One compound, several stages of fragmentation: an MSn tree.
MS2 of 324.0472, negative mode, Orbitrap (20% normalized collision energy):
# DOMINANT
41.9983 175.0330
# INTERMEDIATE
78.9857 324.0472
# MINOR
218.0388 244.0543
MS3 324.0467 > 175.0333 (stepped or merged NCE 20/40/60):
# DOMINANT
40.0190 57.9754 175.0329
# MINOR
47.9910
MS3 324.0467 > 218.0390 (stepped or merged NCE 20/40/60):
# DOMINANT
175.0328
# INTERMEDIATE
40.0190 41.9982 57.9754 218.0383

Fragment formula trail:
C13H14N3O3S2- -(C4H7NO3S)-> C9H7N2S-
C13H14N3O3S2- -(C3H6O2S)-> C10H8N3OS-
State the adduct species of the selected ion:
[M-H]-
What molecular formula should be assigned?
C13H15N3O3S2
What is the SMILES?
CS(=O)(=O)CCNC(=O)Nc1cc(-c2ccccc2)ns1
Which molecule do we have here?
3-(2-methanesulfonylethyl)-1-(3-phenyl-1,2-thiazol-5-yl)urea
